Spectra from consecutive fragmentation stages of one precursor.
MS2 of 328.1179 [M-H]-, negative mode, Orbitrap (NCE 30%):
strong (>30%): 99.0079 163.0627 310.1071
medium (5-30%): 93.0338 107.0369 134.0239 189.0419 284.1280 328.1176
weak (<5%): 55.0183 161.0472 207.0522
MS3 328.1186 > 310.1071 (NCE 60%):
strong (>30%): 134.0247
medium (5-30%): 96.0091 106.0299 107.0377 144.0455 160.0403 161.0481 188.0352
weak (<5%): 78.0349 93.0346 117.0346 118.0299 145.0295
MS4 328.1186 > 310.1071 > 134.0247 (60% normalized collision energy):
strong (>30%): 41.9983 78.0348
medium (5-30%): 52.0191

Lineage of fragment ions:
C18H18NO5- -(H2O)-> C18H16NO4- -(C11H12O2)-> C7H4NO2-
Formula: C18H19NO5
Smiles: c1(NC(=O)CCC(=O)O)ccc(OCCOc2ccccc2)cc1
Name: 4-oxo-4-[4-(2-phenoxyethoxy)anilino]butanoic acid
